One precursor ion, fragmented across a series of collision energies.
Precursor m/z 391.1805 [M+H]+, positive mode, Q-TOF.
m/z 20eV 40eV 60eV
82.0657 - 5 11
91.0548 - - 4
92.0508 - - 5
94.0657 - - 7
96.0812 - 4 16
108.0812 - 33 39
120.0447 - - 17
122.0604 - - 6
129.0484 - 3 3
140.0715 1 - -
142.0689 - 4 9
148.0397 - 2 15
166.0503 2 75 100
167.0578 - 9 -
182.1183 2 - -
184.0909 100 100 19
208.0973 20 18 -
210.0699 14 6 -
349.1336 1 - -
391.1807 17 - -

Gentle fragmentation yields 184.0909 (C8H14N3S+) as the main ion, while stronger fragmentation makes 166.0503 (C8H8NO3+) the main ion.
Fragments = 210.0699 C9H12N3OS+; 208.0973 C11H14NO3+; 184.0909 C8H14N3S+; 166.0503 C8H8NO3+; 148.0397 C8H6NO2+; 120.0447 C7H6NO+; 108.0812 C7H10N+; 96.0812 C6H10N+
Formula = C19H26N4O3S
Smiles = Cc1[nH]c(C(=O)Nc2ncc(C3CCNCC3)s2)c(C)c1C(=O)OC(C)C
Name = propan-2-yl 2,4-dimethyl-5-{[5-(piperidin-4-yl)-1,3-thiazol-2-yl]carbamoyl}-1H-pyrrole-3-carboxylate
